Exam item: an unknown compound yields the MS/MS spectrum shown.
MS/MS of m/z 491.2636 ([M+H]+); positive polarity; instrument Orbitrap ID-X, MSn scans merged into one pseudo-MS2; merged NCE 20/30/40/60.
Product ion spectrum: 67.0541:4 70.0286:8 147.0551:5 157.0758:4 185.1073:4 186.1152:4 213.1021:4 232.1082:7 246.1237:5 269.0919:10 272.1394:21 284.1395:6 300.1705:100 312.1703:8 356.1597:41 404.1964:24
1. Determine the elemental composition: C28H34N4O4
2. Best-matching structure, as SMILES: CC(C)c1ccc(NC(=O)CN2C(=O)C3CCCCN3c3ccc(C(=O)N4CCOCC4)cc32)cc1
